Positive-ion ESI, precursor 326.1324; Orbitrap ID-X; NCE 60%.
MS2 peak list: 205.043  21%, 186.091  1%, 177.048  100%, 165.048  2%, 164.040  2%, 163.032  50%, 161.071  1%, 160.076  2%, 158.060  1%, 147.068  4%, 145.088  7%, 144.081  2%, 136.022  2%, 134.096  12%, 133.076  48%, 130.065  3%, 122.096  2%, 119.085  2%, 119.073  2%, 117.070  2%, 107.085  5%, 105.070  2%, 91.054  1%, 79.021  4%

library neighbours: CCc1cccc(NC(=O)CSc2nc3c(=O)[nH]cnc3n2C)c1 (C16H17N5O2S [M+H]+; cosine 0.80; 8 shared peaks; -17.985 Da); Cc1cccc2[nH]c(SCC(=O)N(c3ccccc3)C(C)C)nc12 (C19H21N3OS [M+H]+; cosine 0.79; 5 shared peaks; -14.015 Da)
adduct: [M+H]+
candidate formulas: C18H19N3OS (+0.7 ppm), C13H22F2NO4P (-1.0 ppm), C9H19F4N3O5 (-3.0 ppm), C13H14F3N7 (-3.6 ppm), C16H24NO2PS (-4.3 ppm); 24 CHNOPSFCl formulas within 5 ppm
formula: C18H19N3OS
fragments: 205.043 C10H9N2OS+; 177.048 C9H9N2S+; 163.032 C8H7N2S+; 147.068 C9H9NO+; 145.088 C10H11N+; 134.096 C9H12N+; 133.076 C8H9N2+; 107.085 C8H11+
groups: amide, thioether, benzene ring, imidazole
smiles: Cc1ccc2nc(SCC(=O)Nc3ccc(C)c(C)c3)[nH]c2c1
name: N-(3,4-dimethylphenyl)-2-[(5-methyl-1H-benzimidazol-2-yl)sulfanyl]acetamide
